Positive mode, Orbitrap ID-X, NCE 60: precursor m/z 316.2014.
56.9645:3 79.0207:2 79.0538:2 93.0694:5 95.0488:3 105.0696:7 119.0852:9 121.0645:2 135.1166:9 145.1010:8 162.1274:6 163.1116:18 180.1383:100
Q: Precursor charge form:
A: [M+H]+
Q: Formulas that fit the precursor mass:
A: C15H29ClF3N (+0.2 ppm), C18H25N3O2 (-1.8 ppm), C11H25N9S (-3.9 ppm), C13H28F3N3S (-4.7 ppm); 10 CHNOPSFCl formulas within 5 ppm
Q: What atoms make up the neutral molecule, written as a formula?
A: C18H25N3O2
Q: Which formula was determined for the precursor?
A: C18H26N3O2+
Q: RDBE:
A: 8
Q: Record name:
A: Saxagliptin
Q: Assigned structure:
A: C1C2CC(C#N)N(C(=O)C(N)C34CC5CC(CC(O)(C5)C3)C4)C12
